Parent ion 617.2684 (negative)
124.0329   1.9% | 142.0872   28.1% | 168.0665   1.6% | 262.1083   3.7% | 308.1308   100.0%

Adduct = [2M-H]-
Formula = C16H20FNO4
Fragments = 308.1308 C16H19FNO4-, 262.1083 C14H16NO4-, 142.0872 C7H12NO2-
Smiles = COc1ccc(CC(=O)NC2CCC(C(=O)O)CC2)cc1F
Name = 4-[2-(3-fluoro-4-methoxyphenyl)acetamido]cyclohexane-1-carboxylic acid
Instrument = Bruker timsTOF Pro 2
Collision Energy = stepped 20/40/60 eV
Ccs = 245.6
